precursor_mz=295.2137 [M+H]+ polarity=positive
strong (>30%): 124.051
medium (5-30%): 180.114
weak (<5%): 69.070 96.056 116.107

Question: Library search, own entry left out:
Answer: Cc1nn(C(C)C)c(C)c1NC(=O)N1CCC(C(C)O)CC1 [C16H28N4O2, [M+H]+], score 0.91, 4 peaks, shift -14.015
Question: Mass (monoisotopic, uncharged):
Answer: 294.2056
Question: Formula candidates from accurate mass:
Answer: C15H26N4O2 (+2.9 ppm), C10H27ClN8 (+5.8 ppm), C12H30N4O2S (-8.6 ppm); 10 CHNOPSFCl formulas within 10 ppm
Question: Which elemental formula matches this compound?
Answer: C15H26N4O2
Question: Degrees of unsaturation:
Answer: 5
Question: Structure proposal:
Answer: CCC(C)n1nc(NC(=O)N2CC(C(C)(C)O)C2)cc1C
Question: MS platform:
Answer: Bruker timsTOF Pro 2
Question: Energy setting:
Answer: 40 eV
Question: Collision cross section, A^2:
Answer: 177.2
